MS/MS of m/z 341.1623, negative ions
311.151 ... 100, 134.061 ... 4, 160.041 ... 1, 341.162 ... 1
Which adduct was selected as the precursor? [M-H]-
What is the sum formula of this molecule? C18H22N4O3
Determine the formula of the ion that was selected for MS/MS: C18H21N4O3-
Precursor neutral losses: CH2O (formaldehyde) to 311.151
Which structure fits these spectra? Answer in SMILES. CN(C)c1ncccc1CNC(=O)C(CO)NC(=O)c1ccccc1
Which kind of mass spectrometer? Bruker timsTOF Pro 2
Collision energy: 20 eV
Collision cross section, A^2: 187.3
